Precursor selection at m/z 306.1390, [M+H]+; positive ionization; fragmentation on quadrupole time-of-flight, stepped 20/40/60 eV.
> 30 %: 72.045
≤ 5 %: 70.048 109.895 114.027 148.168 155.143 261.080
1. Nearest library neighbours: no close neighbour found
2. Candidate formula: C14H19N5OS
3. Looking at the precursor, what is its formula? C14H20N5OS+
4. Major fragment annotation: 261.080 C12H13N4OS+; 72.045 C3H6NO+
5. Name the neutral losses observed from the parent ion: C2H7N (dimethylamine or ethylamine) to 261.080
6. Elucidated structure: CN(C)C(=O)CCCSc1nnc(-c2ccccn2)n1C
